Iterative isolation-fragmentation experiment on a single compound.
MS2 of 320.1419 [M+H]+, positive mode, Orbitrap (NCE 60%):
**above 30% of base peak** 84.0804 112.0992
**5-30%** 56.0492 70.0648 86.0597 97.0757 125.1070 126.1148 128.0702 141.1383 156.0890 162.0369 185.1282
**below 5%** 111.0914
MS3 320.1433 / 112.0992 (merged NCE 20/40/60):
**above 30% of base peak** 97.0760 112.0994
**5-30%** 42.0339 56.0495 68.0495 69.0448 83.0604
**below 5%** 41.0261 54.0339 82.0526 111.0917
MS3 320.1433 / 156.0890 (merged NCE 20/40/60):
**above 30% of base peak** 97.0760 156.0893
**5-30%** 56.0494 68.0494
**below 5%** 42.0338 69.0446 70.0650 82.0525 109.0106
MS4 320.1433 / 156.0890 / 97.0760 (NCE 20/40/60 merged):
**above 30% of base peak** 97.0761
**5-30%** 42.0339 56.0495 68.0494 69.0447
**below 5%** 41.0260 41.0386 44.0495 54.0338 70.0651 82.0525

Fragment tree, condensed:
C16H22N3O2S+, minus C10H10NO2S gives C6H12N2+
C16H22N3O2S+, minus C9H10NS gives C7H12N2O2+, minus C2H3O2 gives C5H9N2+
Formula	C16H21N3O2S
Smiles	CC(c1nc2ccccc2s1)N1CCN(CCC(=O)O)CC1
